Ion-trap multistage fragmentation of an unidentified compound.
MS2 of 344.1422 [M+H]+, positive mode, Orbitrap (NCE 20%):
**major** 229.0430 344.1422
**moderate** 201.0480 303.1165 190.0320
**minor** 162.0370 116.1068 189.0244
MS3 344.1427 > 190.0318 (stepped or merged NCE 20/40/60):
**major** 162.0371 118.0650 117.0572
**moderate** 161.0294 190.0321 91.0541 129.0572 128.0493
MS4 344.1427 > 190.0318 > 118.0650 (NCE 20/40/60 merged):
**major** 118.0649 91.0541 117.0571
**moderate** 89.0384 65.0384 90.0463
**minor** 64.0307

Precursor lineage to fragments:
C18H22N3O2S+ -(C8H14N2O)-> C10H8NOS+ -(C2OS)-> C8H8N+
{"formula": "C18H21N3O2S", "smiles": "CC1CN(C(=O)Cn2cc(SCC#N)c3ccccc32)CC(C)O1"}
